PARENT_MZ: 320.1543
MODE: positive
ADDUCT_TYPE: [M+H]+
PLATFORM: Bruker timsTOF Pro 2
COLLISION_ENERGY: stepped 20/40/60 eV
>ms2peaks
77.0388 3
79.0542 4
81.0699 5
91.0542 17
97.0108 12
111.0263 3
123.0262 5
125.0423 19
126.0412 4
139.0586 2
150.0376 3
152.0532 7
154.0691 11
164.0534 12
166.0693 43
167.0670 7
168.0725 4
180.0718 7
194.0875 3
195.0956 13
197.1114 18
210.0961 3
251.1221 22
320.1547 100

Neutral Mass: 319.1467
Precursor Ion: C15H22N5OS+
Fragments: 251.1221 C13H19N2OS+, 197.1114 C10H17N2S+, 195.0956 C10H15N2S+, 166.0693 C9H12NS+, 164.0534 C9H10NS+, 154.0691 C8H12NS+, 125.0423 C7H9S+, 97.0108 C5H5S+
Formula: C15H21N5OS
Rdbe: 8
Groups: amide; thiazole
Smiles: Cc1nc2c(s1)CCCC2CN(C)C(=O)C(C)n1cncn1
